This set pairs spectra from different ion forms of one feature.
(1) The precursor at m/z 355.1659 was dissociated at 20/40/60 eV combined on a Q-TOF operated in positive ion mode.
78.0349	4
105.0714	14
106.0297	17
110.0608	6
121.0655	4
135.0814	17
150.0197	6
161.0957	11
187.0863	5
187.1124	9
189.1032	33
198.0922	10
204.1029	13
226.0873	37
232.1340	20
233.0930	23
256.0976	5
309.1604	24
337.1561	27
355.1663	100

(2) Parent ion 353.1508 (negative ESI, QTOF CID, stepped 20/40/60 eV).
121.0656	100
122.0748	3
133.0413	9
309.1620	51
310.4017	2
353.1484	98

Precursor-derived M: 354.1586 from 355.1659 as [M+H]+; 354.1581 from 353.1508 as [M-H]-.
{"formula": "C20H22N2O4", "fragments": "from the [M+H]+ precursor, 337.1561 C20H21N2O3+; 309.1604 C19H21N2O2+; 233.0930 C12H13N2O3+; 232.1340 C14H18NO2+; 189.1032 C11H13N2O+", "smiles": "c1(C)cc(OC2CCN(C(=O)c3ccc(C(=O)O)nc3)CC2)ccc1C"}
